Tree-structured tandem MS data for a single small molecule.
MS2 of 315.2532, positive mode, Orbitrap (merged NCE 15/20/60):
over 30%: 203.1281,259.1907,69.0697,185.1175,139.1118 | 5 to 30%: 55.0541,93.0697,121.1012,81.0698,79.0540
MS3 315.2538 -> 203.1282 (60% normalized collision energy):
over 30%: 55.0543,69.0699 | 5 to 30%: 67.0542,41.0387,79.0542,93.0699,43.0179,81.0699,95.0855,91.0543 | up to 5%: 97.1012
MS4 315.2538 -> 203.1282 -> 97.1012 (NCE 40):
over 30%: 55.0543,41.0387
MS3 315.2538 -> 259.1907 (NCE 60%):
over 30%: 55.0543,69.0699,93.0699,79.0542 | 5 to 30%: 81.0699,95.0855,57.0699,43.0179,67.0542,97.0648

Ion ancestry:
C18H35O4+ -(C8H16)-> C10H19O4+ -(C3H6O4)-> C7H13+
C18H35O4+ -(C4H8)-> C14H27O4+
adduct: [M+H]+
formula: C18H34O4
name: Dibutyl sebacate
smiles: C(CCC)OC(=O)CCCCCCCCC(=O)OCCCC
